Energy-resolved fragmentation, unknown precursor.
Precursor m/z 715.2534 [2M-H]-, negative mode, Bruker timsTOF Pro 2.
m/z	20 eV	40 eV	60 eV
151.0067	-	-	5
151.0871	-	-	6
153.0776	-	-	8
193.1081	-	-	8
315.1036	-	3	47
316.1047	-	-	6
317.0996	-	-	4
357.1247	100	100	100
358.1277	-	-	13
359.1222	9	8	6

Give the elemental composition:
C17H19ClN6O
Top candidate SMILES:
CN(Cc1cc(=O)[nH]c(N)n1)C1CCN(c2cc(Cl)ccc2C#N)C1
Which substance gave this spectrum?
2-(3-{[(2-amino-6-oxo-1,6-dihydropyrimidin-4-yl)methyl](methyl)amino}pyrrolidin-1-yl)-4-chlorobenzonitrile
